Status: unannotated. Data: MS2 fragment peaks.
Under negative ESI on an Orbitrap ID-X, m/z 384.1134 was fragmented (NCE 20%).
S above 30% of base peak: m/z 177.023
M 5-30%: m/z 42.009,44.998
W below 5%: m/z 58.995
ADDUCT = [M+HCOO]-
NEUTRAL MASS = 339.1154
PRECURSOR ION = C18H18N5O3S-
FORMULA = C17H17N5OS
GROUPS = amide; thioether; benzene ring
SMILES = Cc1cccc(NC(=O)CCSc2nnnn2-c2ccccc2)c1
